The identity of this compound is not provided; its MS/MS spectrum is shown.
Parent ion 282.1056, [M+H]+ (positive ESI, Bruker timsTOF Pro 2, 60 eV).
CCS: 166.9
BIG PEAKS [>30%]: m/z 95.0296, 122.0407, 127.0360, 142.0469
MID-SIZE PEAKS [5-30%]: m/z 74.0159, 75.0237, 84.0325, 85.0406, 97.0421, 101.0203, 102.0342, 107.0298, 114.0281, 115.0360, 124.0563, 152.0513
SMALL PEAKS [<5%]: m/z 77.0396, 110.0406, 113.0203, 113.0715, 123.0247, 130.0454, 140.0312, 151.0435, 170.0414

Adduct [M+H]+ -> M = 282.1056 - 1.0073 = 281.0983 Da
Only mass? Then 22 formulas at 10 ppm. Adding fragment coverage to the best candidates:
C8H19N5O2S2 +1.1 ppm, 84%
C13H13F2N3O2 +2.6 ppm, 100%
C13H16FN3OS -5.3 ppm, 99%
C9H20N3O3PS +7.2 ppm, 86%
Most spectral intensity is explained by C13H13F2N3O2; it sits at +2.6 ppm with RDBE 8.
Interpretation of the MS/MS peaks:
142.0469 C7H6F2N+, loss of C6H8N2O2
115.0360 C6H5F2+, loss of C7H9N3O2
95.0296 C6H4F+, loss of C7H10FN3O2
85.0406 C3H5N2O+, loss of C10H9F2NO
84.0325 C3H4N2O+, loss of C10H10F2NO
Spectrum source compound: CCn1cc(OCC(=O)Nc2ccc(F)cc2F)cn1, C13H13F2N3O2.
